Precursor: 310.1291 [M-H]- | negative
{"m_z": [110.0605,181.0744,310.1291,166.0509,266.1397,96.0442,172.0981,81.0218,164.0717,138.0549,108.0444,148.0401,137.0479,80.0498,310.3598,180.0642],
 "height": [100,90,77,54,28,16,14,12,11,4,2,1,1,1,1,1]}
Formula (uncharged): C15H21NO6. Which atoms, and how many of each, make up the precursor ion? C15H20NO6-. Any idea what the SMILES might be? C(OC(C)C(=O)NCc1cc(C(=O)O)c(C)o1)C1CCCO1. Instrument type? Bruker timsTOF Pro 2. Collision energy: stepped 20/40/60 eV. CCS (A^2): 186.2.
